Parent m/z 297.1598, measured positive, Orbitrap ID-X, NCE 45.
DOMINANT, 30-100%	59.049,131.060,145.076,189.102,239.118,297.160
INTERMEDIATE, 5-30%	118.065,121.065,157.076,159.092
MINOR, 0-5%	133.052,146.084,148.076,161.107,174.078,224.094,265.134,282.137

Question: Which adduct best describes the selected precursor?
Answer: [M+H]+
Question: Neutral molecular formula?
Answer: C18H20N2O2
Question: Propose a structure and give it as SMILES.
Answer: c1ccc2nc(Cc3ccc(OC)cc3)n(CCOC)c2c1
